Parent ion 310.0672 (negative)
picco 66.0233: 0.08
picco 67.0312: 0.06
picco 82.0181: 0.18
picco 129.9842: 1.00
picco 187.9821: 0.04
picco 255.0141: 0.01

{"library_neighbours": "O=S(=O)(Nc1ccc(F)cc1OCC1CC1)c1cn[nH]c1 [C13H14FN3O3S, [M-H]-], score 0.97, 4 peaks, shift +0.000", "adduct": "[M-H]-", "neutral_mass": "311.0740", "candidate_formulas": "C13H14FN3O3S (+1.6 ppm), C7H16F3N3O5S (-5.8 ppm), C12H17Cl2F2N3 (-7.3 ppm); 59 CHNOPSFCl formulas within 10 ppm", "formula": "C13H14FN3O3S", "precursor_ion": "C13H13FN3O3S-", "smiles": "O=S(=O)(Nc1cc(F)ccc1OCC1CC1)c1cn[nH]c1", "name": "N-[2-(cyclopropylmethoxy)-5-fluorophenyl]-1H-pyrazole-4-sulfonamide", "instrument": "Bruker timsTOF Pro 2", "collision_energy": "40 eV", "ccs": "160.7"}
